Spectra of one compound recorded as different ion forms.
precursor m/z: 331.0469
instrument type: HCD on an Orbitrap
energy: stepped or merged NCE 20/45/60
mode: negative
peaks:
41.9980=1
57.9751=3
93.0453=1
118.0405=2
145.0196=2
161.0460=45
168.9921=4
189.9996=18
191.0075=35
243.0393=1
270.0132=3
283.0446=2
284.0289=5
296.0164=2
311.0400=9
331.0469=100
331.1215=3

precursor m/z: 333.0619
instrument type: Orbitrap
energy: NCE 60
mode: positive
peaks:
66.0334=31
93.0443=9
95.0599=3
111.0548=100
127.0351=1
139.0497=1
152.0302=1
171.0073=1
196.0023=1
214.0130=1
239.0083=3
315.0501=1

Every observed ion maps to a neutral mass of 332.0542 from 331.0469 as [M-H]-, 332.0546 from 333.0619 as [M+H]+.
Based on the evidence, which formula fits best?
C15H10F2N4OS
Exercise: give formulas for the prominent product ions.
from the [M+H]+ precursor, 239.0083 C10H5F2N2OS+, 95.0599 C5H7N2+, 93.0443 C5H5N2+
Tentative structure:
Cc1cncc(C(=O)Nc2nc(-c3ccc(F)cc3F)cs2)n1
Exam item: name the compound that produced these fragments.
N-[4-(2,4-Difluorophenyl)-1,3-thiazol-2-yl]-6-methylpyrazine-2-carboxamide
